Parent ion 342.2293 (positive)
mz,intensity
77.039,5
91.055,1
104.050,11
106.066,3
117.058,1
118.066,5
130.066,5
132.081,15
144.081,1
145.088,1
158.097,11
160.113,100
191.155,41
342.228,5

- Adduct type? [M+H]+
- Elemental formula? C19H27N5O
- Major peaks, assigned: 191.155 C12H19N2+; 160.113 C11H14N+; 158.097 C11H12N+; 132.081 C9H10N+; 104.050 C7H6N+
- Does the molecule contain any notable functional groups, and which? aniline nitrogen, urea, benzene ring, piperidine, pyrazole
- Proposed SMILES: CC(C)n1cc(NC(=O)N(C)C2CCCN(c3ccccc3)C2)cn1
- Name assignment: 1-methyl-1-(1-phenylpiperidin-3-yl)-3-[1-(propan-2-yl)-1H-pyrazol-4-yl]urea
- MS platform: Bruker timsTOF Pro 2
- Which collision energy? 20/40/60 eV combined
- Collision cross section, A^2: 189.4
